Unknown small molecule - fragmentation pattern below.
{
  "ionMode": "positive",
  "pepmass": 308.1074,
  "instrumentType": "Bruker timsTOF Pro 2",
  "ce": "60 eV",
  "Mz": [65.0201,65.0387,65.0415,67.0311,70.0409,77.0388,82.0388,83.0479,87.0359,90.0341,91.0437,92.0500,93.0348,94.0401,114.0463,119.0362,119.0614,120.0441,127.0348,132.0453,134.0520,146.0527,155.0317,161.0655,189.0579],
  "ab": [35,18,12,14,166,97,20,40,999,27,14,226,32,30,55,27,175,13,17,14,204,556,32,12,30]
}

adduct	[M+H]+
neutral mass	307.0993
precursor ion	C12H12F2N7O+
fragments	146.0527 C5H6F2N3+, 134.0520 C4H6F2N3+, 114.0463 C4H5FN3+, 77.0388 C6H5+, 70.0409 C2H4N3+
diagnostic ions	77.0388 = phenyl
formula	C12H11F2N7O
rdbe	10
groups	benzene ring
smiles	O=c1n(Cc2ncnn2CC(F)F)nnn1-c1ccccc1
name	1-{[1-(2,2-difluoroethyl)-1H-1,2,4-triazol-5-yl]methyl}-4-phenyl-4,5-dihydro-1H-1,2,3,4-tetrazol-5-one
